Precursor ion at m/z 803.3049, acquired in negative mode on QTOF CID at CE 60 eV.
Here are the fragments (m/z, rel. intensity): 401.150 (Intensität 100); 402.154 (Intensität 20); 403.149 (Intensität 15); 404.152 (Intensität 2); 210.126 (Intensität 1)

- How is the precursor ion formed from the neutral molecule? [2M-H]-
- Chemical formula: C19H23ClN6O2
- SMILES: Cn1c(CN2CCC(C3(C)NC(=O)NC3=O)CC2)nnc1-c1ccc(Cl)cc1
